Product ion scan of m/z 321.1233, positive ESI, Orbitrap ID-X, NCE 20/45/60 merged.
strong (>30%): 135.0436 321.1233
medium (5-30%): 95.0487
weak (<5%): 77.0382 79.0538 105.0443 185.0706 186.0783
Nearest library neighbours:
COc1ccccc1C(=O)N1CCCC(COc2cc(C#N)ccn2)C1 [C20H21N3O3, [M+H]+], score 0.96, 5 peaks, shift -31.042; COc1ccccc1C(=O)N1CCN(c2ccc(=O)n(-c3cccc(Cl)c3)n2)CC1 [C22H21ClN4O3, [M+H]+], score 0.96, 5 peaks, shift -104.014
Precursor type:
[M+H]+
Monoisotopic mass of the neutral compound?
320.1161
Molecular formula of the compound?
C19H16N2O3
Formula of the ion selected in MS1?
C19H17N2O3+
Substructure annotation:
amide, methoxy, benzene ring, pyridine
Translate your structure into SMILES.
COc1ccccc1C(=O)N1CCn2c1cc1ccccc1c2=O
